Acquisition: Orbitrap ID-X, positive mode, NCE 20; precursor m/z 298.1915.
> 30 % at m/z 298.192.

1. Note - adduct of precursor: [M+H]+
2. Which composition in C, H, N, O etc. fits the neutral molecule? C18H23N3O
3. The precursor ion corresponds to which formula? C18H24N3O+
